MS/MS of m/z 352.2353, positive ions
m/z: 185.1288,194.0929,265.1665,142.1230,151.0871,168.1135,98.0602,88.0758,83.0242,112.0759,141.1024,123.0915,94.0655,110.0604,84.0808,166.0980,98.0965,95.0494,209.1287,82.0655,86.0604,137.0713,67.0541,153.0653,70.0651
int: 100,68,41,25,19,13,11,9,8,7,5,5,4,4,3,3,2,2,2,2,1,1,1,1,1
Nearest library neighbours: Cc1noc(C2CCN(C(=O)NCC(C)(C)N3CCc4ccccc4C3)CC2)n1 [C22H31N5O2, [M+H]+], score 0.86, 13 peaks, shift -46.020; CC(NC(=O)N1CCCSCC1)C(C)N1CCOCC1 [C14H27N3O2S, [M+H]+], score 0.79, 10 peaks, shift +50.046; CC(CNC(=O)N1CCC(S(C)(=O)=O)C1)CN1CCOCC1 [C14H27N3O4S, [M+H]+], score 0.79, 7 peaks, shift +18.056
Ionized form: [M+H]+
Neutral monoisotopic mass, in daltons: 351.2270
Formula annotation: C17H29N5O3
What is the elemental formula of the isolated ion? C17H30N5O3+
Fragment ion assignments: 265.1665 C13H21N4O2+, 194.0929 C9H12N3O2+, 185.1288 C9H17N2O2+, 168.1135 C8H14N3O+, 151.0871 C8H11N2O+, 142.1230 C8H16NO+, 98.0602 C5H8NO+, 88.0758 C4H10NO+
Which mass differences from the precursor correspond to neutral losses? C4H9NO (morpholine) to 265.1665
Output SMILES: N(C(=O)N1CCC(c2nc(C)no2)CC1)C(C)C(C)N1CCOCC1
Instrument: Bruker timsTOF Pro 2
Energy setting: 40 eV
CCS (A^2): 183.8
